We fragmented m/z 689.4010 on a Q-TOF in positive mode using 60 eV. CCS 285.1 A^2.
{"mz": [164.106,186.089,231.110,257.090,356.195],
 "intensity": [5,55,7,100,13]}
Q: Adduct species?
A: [2M+Na]+
Q: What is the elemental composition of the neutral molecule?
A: C18H27N3O3
Q: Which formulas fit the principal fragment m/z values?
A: 356.195 C18H27N3NaO3+, 257.090 C12H14N2NaO3+, 231.110 C11H16N2NaO2+, 186.089 C10H13NNaO+, 164.106 C10H14NO+
Q: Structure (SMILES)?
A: CC(Nc1ccccc1OCC)C(=O)NC(=O)NC1CCCCC1
